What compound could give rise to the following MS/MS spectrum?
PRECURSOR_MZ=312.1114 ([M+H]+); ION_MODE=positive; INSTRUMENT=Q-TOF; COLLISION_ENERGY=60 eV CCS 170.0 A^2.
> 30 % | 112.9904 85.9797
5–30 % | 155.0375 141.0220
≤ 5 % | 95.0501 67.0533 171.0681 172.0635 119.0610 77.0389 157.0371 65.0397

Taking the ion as [M+H]+, the neutral mass is 312.1114 - 1.0073 = 311.1041 Da.
40 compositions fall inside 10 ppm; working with C14H18ClN3O3 (+1.5 ppm; RDBE 7).
Key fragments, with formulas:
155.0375 C7H8ClN2+, loss of C7H11NO3
141.0220 C6H6ClN2+, loss of C8H13NO3
112.9904 C4H2ClN2+, loss of C10H17NO3
95.0501 C6H7O+, loss of C8H12ClN3O2
Bond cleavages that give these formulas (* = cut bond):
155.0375 *c1nc(C(C)C)ncc1Cl
112.9904 *c1ncc(Cl)c(*)n1
95.0501 *C(=O)C(*)(C)C1CC1
The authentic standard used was 2-{[5-chloro-2-(propan-2-yl)pyrimidin-4-yl]formamido}-2-cyclopropylpropanoic acid, C14H18ClN3O3, SMILES CC(C)c1ncc(Cl)c(C(=O)NC(C)(C(=O)O)C2CC2)n1.
Positional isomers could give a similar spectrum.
